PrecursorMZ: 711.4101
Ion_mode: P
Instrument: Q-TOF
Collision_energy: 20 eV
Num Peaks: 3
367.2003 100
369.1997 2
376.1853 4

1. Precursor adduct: [2M+Na]+
2. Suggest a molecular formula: C20H28N2O3
3. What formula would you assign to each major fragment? 367.2003 C20H28N2NaO3+
